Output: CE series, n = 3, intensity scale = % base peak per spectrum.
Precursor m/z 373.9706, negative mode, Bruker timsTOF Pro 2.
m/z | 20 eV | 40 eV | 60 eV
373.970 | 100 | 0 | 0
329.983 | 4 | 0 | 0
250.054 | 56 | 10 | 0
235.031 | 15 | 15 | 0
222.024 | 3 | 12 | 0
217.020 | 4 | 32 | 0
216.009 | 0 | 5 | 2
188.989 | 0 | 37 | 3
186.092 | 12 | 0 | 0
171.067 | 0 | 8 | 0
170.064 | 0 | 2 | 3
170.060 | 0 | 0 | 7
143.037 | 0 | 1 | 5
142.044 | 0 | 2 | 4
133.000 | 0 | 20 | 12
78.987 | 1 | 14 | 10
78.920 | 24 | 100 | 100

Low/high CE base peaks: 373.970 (C13H13BrNO5S-) / 78.920 (Br-).
- Which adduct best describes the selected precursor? [M-H]-
- Which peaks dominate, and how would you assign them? 250.054 C12H12NO3S-, 235.031 C11H9NO3S-, 222.024 C10H8NO3S-, 188.989 C9H3NO2S-, 78.987 CH3O2S-, 78.920 Br-
- Which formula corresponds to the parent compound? C13H14BrNO5S
- SMILES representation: CS(=O)(=O)c1cc(C(=O)N2CCCC2C(=O)O)ccc1Br
